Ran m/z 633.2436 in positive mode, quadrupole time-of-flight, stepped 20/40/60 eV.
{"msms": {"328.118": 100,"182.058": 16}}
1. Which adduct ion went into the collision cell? [2M+Na]+
2. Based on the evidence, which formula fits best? C17H15N5O
3. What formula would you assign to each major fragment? 328.118 C17H15N5NaO+; 182.058 C10H9NNaO+
4. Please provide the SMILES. O=C1CC(Nc2ccc3nccnc3n2)CN1c1ccccc1
